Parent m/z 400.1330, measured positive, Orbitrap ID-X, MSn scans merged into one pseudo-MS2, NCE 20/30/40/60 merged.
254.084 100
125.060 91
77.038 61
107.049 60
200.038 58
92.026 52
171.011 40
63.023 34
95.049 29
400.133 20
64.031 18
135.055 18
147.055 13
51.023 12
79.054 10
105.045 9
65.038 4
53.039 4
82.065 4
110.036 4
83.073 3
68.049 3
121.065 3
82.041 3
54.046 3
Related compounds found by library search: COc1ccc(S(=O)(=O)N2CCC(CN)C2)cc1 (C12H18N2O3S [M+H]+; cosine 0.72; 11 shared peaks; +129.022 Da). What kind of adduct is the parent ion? [M+H]+. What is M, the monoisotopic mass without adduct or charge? 399.1253. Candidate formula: C20H21N3O4S. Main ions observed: 254.084 C12H16NO3S+, 107.049 C7H7O+, 77.038 C6H5+. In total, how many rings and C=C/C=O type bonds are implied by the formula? 12. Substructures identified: methoxy; sulfonamide; benzene ring; piperidine; pyrimidine. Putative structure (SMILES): O=S(=O)(c1cccc(OC)c1)N1CCCC(n2cnc3ccccc3c2=O)C1.
